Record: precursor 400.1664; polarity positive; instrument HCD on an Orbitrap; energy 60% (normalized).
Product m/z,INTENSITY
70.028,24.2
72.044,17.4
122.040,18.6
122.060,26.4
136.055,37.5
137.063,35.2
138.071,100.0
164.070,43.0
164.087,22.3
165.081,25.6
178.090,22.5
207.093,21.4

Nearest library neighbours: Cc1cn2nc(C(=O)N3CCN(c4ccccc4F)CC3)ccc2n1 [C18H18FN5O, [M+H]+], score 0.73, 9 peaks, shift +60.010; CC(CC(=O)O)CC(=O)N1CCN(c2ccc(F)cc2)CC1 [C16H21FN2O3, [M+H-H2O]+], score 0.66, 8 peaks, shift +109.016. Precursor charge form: [M+H]+. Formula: C21H22FN3O4. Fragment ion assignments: 164.070 C9H10NO2+; 138.071 C8H9FN+; 136.055 C8H7FN+. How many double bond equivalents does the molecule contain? 12. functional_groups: amide, aniline nitrogen, benzene ring, piperazine, aryl fluoride. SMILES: CC1(C)Oc2ccc(NC(=O)C(=O)N3CCN(c4ccc(F)cc4)CC3)cc2O1.
